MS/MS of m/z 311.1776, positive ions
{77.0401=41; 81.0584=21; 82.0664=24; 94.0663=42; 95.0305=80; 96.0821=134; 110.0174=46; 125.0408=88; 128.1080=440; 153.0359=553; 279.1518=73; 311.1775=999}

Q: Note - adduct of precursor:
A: [M+H]+
Q: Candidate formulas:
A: C13H24F2N2O4 (-0.3 ppm), C16H23FN2O3 (+3.4 ppm), C16H26N2O2S (-3.8 ppm); 28 CHNOPSFCl formulas within 10 ppm
Q: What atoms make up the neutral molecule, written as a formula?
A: C16H23FN2O3
Q: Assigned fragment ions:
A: 153.0359 C8H6FO2+, 128.1080 C7H14NO+, 96.0821 C6H10N+
Q: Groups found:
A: amide; methoxy; tertiary amine; benzene ring; pyrrolidine; aryl fluoride
Q: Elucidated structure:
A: COc1ccc(C(=O)N(C)CC2CC(OC)CN2C)cc1F
Q: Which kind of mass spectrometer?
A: Bruker timsTOF Pro 2
Q: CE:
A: stepped 20/40/60 eV
